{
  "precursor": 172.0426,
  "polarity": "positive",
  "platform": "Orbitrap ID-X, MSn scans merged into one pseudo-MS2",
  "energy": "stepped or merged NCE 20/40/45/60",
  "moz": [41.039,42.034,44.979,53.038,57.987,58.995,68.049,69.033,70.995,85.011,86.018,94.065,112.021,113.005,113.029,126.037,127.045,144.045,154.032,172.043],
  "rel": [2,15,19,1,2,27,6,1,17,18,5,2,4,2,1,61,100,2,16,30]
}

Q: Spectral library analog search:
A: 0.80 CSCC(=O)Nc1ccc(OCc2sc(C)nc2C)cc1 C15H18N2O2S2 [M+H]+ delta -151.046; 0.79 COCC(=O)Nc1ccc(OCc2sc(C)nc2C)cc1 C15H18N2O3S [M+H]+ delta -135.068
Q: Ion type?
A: [M+H]+
Q: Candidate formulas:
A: C7H9NO2S (-0.4 ppm), C5H3F2N5 (-1.9 ppm)
Q: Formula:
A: C7H9NO2S
Q: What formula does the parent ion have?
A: C7H10NO2S+
Q: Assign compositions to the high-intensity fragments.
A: 154.032 C7H8NOS+; 127.045 C6H9NS+; 126.037 C6H8NS+; 112.021 C5H6NS+
Q: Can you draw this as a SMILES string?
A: Cc1nc(C)c(CC(=O)O)s1
